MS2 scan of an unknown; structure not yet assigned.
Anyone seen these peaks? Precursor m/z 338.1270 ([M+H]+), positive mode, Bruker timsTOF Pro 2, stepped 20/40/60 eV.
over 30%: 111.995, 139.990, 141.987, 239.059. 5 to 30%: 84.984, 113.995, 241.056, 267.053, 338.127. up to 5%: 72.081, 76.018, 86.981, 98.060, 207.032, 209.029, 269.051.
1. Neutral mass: 337.1193
2. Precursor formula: C16H21ClN3O3+
3. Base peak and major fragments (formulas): 267.053 C12H12ClN2O3+, 239.059 C11H12ClN2O2+, 207.032 C10H8ClN2O+, 139.990 C6H3ClNO+, 111.995 C5H3ClN+, 98.060 C5H8NO+, 76.018 C5H2N+
4. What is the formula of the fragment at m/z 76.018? C5H2N+
5. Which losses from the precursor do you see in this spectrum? C4H9N (pyrrolidine) to 267.053
6. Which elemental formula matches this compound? C16H20ClN3O3
7. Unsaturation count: 8
8. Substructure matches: amide; methoxy; pyridine; pyrrolidine; aryl chloride
9. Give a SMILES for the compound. O=C(C1CC(OC)CN1C(=O)c1ccncc1Cl)N1CCCC1
